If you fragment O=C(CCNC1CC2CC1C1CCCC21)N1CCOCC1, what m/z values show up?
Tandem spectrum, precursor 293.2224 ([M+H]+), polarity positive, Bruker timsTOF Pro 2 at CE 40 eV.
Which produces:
strong (>30%): 88.0759 107.0859 121.1018 133.1018 135.1176 142.0870 164.1441
medium (5-30%): 93.0702
CCS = 176.4
